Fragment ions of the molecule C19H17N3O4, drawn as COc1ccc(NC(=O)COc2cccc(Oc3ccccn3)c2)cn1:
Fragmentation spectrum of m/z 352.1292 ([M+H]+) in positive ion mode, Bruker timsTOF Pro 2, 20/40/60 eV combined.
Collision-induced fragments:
M/Z|relative abundance
77.039|7
78.035|7
105.036|11
109.041|8
122.048|5
122.060|6
123.055|6
124.063|8
137.072|14
150.043|8
151.051|13
165.067|21
172.076|12
188.071|14
200.071|16
352.130|100
CCS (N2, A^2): 177.5
